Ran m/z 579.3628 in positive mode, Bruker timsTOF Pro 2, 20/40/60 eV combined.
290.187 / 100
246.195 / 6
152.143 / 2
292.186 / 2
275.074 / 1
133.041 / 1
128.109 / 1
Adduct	[2M+H]+
Formula	C16H23N3O2
Precursor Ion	C32H47N6O4+
Fragments	290.187 C16H24N3O2+; 246.195 C15H24N3+
Groups	carboxylic acid, tertiary amine, pyridine, piperidine, pyrrolidine
Smiles	CN1CCC(C2CCN(c3ncccc3C(=O)O)C2)CC1
